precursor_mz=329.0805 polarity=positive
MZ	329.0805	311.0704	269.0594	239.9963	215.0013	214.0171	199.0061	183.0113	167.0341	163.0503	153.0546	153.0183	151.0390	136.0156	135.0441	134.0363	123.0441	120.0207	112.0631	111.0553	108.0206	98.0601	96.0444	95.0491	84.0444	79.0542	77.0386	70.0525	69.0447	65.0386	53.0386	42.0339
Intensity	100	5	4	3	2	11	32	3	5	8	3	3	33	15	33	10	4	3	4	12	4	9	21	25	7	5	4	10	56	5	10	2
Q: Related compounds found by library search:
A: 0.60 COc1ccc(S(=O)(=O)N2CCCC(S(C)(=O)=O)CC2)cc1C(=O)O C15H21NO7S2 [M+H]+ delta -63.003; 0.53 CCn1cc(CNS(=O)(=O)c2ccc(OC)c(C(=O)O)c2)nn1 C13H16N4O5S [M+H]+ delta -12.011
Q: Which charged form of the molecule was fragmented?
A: [M+H]+
Q: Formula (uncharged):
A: C13H16N2O6S
Q: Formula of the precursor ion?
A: C13H17N2O6S+
Q: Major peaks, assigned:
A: 199.0061 C8H7O4S+; 151.0390 C8H7O3+; 135.0441 C8H7O2+; 95.0491 C6H7O+; 69.0447 C3H5N2+
Q: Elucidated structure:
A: COc1ccc(S(=O)(=O)NC2CC(=O)N(C)C2)cc1C(=O)O
Q: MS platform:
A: Orbitrap ID-X
Q: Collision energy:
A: NCE 20/45/60 merged
